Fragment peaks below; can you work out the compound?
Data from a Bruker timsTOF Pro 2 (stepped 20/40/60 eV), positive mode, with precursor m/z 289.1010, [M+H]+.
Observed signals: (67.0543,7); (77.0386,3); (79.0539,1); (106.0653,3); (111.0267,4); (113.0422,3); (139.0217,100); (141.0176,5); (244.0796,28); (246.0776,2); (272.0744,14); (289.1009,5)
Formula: C15H16N2O2S
Smiles: Cc1cc(C(=O)Nc2ccc(CC(N)=O)cc2)sc1C
